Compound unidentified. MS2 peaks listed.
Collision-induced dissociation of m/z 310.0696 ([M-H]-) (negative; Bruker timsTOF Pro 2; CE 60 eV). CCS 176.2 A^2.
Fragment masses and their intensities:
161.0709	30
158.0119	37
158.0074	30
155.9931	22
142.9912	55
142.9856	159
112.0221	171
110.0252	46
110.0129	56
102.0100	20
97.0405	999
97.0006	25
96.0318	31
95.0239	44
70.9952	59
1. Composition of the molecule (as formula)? C13H17N3O2S2
2. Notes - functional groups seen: amide; thioether; thiazole
3. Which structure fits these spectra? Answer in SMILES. CCc1nc(CSC(C)C(=O)Nc2cc(C)no2)cs1
4. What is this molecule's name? 2-{[(2-ethyl-1,3-thiazol-4-yl)methyl]sulfanyl}-N-(3-methyl-1,2-oxazol-5-yl)propanamide
